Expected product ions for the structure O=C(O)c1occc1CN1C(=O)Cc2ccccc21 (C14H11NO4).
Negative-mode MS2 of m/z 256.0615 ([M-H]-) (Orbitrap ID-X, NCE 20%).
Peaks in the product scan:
+++ [>30%]: [212.071]
++ [5-30%]: [132.045, 184.076, 197.048]
+ [<5%]: [256.061]
